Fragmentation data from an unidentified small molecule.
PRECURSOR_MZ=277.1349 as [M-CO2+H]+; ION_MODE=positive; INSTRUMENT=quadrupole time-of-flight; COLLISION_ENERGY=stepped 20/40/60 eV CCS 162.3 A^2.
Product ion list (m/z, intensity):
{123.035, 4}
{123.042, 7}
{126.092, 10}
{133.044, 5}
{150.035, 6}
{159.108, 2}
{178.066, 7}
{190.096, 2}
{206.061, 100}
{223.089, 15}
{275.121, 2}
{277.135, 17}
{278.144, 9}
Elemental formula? C16H17FN2O4
Which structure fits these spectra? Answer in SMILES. O=C(NC1(C(=O)O)CCC1)c1cc(N2CCCC2=O)ccc1F
